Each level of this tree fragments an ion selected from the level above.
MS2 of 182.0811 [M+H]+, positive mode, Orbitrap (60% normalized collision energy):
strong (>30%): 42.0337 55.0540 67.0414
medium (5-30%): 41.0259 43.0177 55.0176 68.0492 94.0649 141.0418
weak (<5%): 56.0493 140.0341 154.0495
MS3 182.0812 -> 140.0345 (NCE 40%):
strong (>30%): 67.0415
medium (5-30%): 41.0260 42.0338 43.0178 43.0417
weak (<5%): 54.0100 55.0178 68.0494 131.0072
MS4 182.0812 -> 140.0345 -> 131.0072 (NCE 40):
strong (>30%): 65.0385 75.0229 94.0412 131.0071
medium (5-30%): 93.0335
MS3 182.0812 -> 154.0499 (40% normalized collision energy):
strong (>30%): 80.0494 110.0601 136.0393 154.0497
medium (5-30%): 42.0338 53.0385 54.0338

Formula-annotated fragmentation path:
C9H12NO3+ -(C3H6)-> C6H6NO3+
C9H12NO3+ -(C2H4)-> C7H8NO3+
Predicted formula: C9H11NO3
Output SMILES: Cc1nc(CC2CC2)oc1C(=O)O
